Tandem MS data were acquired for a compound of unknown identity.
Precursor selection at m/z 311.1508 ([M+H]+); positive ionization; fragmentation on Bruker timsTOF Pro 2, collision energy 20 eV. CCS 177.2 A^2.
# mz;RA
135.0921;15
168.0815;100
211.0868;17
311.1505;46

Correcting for [M+H]+, the parent compound comes out at 311.1508 - 1.0073 = 310.1435 Da.
32 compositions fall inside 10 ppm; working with C17H18N4O2 (+1.8 ppm; RDBE 11).
Annotated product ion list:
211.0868 C13H11N2O+, loss of C4H8N2O
168.0815 C12H10N+, loss of C5H9N3O2
135.0921 C8H11N2+, loss of C9H8N2O2
Record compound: 3-oxo-N-{[4-(pyridin-3-yl)phenyl]methyl}piperazine-1-carboxamide [C17H18N4O2] O=C1CN(C(=O)NCc2ccc(-c3cccnc3)cc2)CCN1
